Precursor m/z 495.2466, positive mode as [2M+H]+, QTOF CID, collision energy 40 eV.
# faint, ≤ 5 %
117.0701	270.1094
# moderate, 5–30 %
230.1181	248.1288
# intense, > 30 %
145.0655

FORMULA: C14H17NO3
PRECURSOR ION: C28H35N2O6+
GROUPS: carboxylic acid; amide; benzene ring
SMILES: CC(CNC(=O)c1cccc2c1CCC2)C(=O)O
